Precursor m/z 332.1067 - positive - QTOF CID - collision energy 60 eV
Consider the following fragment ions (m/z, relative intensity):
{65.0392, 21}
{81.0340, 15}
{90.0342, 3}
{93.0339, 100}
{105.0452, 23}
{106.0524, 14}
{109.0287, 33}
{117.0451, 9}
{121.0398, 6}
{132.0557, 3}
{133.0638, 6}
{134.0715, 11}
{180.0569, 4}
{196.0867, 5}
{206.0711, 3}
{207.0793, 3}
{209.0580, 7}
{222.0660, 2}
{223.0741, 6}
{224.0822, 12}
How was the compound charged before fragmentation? [M+H]+
Mass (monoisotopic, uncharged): 331.0991
What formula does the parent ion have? C16H18N3O3S+
Which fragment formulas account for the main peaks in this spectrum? 134.0715 C7H8N3+, 106.0524 C6H6N2+, 105.0452 C6H5N2+, 93.0339 C6H5O+, 65.0392 C5H5+
What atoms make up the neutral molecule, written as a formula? C16H17N3O3S
RDBE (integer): 10
Which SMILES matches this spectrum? Cc1cc(C#N)cc(NS(=O)(=O)c2ccc(OC(C)C)cc2)n1
